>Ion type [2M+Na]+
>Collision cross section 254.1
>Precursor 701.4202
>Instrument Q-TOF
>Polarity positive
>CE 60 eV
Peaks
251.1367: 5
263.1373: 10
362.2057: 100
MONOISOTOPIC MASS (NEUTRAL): 339.2158. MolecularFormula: C17H29N3O4. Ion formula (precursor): C34H58N6NaO8+. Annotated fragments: 362.2057 C17H29N3NaO4+; 263.1373 C12H20N2NaO3+; 251.1367 C11H20N2NaO3+. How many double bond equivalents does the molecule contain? 5. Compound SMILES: CC(C)CNC(=O)N1CCCC(C(=O)N2CCC(C(=O)O)CC2)C1.
